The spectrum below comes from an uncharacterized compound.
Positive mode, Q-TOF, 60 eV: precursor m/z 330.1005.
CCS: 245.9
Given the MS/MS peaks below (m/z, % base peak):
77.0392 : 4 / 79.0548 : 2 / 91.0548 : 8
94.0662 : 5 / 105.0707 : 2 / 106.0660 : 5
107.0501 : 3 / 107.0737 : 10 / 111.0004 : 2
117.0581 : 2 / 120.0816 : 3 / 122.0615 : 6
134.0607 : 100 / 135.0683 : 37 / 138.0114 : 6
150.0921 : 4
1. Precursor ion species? [M+H]+
2. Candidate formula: C17H16ClN3O2
3. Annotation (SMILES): COc1ccc(C)cc1NCc1nc(-c2cccc(Cl)c2)no1
